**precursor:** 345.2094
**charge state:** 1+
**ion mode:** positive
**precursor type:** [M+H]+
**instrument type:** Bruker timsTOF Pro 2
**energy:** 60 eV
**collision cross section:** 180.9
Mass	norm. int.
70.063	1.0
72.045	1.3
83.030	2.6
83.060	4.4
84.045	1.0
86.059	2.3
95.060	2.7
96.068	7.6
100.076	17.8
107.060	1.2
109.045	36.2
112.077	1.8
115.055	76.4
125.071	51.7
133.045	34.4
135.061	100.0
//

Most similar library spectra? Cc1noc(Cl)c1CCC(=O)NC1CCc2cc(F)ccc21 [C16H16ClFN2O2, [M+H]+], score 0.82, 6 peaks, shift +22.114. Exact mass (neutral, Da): 344.2012. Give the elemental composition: C19H25FN4O. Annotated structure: CN1CCOC(CNC2CCc3ccc(F)cc32)C1c1ccnn1C.
